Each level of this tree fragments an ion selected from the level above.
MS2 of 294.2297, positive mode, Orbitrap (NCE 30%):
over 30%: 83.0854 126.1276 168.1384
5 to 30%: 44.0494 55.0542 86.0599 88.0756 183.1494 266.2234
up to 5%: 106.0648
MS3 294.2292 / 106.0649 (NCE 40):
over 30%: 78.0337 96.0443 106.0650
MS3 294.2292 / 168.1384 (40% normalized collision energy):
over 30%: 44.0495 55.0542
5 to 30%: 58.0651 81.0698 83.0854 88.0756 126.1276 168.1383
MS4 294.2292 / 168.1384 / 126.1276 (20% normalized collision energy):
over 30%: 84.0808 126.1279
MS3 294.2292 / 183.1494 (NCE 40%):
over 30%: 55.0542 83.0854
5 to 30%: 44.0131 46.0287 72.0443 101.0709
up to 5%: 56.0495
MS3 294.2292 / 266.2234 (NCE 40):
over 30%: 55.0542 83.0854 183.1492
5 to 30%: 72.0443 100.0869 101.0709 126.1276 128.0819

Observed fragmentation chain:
C15H28N5O+, minus C8H20N4O gives C7H8N+
C15H28N5O+, minus C5H10N4 gives C10H18NO+, minus C2H2O gives C8H16N+
C15H28N5O+, minus N2 gives C15H28N3O+
Fragmented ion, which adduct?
[M+H]+
Identify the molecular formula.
C15H27N5O
Please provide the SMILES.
CCN(C(=O)Cn1nnnc1C(C)(C)C)C1CCCCC1
